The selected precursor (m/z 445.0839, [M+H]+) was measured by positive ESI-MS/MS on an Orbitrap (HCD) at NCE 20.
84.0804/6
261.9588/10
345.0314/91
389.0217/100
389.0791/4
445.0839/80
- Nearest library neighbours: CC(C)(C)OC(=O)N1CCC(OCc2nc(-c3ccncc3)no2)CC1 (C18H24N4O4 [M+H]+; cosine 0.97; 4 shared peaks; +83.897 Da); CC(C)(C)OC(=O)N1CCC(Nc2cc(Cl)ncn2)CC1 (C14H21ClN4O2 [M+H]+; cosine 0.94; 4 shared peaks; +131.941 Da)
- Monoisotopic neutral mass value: 444.0771
- State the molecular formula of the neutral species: C15H21IN6O2
- Rings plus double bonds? 8
- Does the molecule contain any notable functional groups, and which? carbamate; piperidine; pyrazole; pyrimidine
- Predicted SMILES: c1(I)nn(C2CCCN(C(=O)OC(C)(C)C)C2)c2ncnc(N)c12
